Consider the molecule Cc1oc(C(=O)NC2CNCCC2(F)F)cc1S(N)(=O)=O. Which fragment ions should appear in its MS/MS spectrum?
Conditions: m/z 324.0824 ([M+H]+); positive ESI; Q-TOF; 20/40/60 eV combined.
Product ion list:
79.018 [6], 100.056 [3], 118.067 [4], 120.063 [19], 123.008 [19], 170.975 [17], 174.023 [9], 188.002 [70], 189.999 [4], 275.051 [6], 284.070 [11], 304.076 [15], 307.056 [6], 324.083 [100]
